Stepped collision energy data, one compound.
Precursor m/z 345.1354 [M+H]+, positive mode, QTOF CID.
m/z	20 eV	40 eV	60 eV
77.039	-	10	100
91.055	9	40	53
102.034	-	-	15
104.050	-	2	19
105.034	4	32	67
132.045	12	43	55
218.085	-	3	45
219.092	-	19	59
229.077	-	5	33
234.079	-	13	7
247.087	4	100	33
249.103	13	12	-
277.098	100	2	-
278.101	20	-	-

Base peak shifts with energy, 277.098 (C17H13N2O2+) first, then 77.039 (C6H5+) at the top of the ramp.
1. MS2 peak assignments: 277.098 C17H13N2O2+; 249.103 C16H13N2O+; 247.087 C16H11N2O+; 234.079 C15H10N2O+; 229.077 C16H9N2+; 219.092 C15H11N2+; 218.085 C15H10N2+; 132.045 C8H6NO+
2. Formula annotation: C20H16N4O2
3. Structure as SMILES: o1nc(C(=O)Nc2ccccc2Cn2cccn2)cc1-c1ccccc1
